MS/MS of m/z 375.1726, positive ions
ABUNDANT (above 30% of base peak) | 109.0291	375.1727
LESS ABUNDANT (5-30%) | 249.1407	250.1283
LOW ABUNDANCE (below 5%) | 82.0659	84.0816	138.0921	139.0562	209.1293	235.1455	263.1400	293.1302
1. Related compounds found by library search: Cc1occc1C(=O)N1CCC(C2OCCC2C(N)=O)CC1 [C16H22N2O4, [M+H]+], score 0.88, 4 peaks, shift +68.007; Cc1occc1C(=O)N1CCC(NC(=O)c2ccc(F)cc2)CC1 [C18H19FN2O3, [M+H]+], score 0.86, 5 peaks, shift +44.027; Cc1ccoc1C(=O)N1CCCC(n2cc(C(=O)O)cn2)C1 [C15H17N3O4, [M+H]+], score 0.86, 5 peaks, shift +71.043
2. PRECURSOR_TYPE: [M+H]+
3. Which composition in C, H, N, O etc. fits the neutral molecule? C20H23FN2O4
4. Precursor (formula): C20H24FN2O4+
5. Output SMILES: Cc1occc1C(=O)NC1CCN(C(=O)C(C)Oc2cccc(F)c2)CC1
6. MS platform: Bruker timsTOF Pro 2
7. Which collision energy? 20 eV
8. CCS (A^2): 189.7
